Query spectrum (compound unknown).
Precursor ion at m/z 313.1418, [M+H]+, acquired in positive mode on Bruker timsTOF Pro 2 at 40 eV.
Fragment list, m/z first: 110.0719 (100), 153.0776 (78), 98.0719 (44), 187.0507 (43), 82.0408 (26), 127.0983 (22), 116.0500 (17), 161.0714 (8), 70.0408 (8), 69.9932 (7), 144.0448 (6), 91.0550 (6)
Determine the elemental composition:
C15H16N6O2
What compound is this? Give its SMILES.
CCn1cnnc1CNC(=O)Nc1cc(-c2ccccc2)on1
